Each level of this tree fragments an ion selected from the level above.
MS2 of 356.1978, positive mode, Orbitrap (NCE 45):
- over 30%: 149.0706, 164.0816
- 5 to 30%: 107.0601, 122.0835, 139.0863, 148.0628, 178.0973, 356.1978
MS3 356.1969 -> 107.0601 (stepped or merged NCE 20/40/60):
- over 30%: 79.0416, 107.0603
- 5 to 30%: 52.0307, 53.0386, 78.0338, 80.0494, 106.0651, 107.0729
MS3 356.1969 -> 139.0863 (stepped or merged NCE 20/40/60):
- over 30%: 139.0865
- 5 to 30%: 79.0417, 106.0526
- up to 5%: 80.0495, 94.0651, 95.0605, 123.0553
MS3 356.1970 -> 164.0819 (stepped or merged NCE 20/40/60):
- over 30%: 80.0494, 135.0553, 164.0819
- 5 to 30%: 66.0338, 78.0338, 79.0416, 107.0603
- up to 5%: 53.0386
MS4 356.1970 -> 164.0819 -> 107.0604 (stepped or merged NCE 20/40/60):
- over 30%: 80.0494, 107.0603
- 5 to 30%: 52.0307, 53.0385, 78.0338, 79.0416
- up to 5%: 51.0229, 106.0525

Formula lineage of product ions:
C20H26N3O3+ -(C14H19NO3)-> C6H7N2+
C20H26N3O3+ -(C12H16O2)-> C8H10N3O+ -(C2H3NO)-> C6H7N2+
Which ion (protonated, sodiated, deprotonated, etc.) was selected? [M+H]+
Empirical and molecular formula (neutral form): C20H25N3O3
SMILES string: COCC1(CNC(=O)c2cnccc2N(C)C)OCCc2ccccc21
